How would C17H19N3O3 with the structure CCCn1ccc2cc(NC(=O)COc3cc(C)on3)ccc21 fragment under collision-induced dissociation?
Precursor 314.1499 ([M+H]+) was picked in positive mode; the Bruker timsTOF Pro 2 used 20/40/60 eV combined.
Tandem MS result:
DOMINANT (>30%)	140.035 [C6H6NO3+],145.076 [C9H9N2+],215.118 [C13H15N2O+]
INTERMEDIATE (5-30%)	112.040 [C5H6NO2+],117.058 [C8H7N+],118.066 [C8H8N+],130.066 [C9H8N+],144.068 [C9H8N2+],172.064 [C10H8N2O+],173.071 [C10H9N2O+],187.123 [C12H15N2+],212.119
Ion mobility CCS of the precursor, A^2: 179.9
